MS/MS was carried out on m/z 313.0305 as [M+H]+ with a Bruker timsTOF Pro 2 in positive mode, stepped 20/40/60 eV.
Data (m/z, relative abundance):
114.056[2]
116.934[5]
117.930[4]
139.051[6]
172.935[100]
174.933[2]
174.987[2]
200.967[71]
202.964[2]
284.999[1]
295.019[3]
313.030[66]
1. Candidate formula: C11H13BrN4O2
2. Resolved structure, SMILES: n1cc(CC)oc1NC(=O)c1c(Br)cnn1CC
